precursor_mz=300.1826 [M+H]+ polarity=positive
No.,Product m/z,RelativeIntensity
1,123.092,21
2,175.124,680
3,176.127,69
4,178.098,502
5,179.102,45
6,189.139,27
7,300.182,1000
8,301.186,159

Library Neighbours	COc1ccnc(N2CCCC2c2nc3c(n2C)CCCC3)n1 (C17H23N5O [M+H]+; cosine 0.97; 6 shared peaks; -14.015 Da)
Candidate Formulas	C16H21N5O (+2.4 ppm), C16H29NS2 (+3.9 ppm), C15H25NO5 (+6.9 ppm), C12H27ClFN3O2 (-7.6 ppm), C13H25N5OS (-8.9 ppm); 16 CHNOPSFCl formulas within 10 ppm
Formula	C16H21N5O
Smiles	COc1ccnc(N2CCCC2c2nc3c([nH]2)CCCC3)n1
Instrument	Bruker timsTOF Pro 2
Collision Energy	20 eV
Ccs	172.2
